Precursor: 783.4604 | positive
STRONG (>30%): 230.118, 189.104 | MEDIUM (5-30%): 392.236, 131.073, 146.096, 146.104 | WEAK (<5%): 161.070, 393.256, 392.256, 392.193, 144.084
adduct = [2M+H]+
neutral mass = 391.2260
formula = C24H29N3O2
fragments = 230.118 C14H16NO2+; 189.104 C11H13N2O+; 161.070 C9H9N2O+; 146.096 C10H12N+; 131.073 C9H9N+
rdbe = 12
smiles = CCCn1c(C)c(C(=O)N2CCC(c3ccncc3)CC2)c2cc(OC)ccc21
name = 5-methoxy-2-methyl-1-propyl-3-[4-(pyridin-4-yl)piperidine-1-carbonyl]-1H-indole
instrument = Bruker timsTOF Pro 2
collision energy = 60 eV
ccs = 285.7
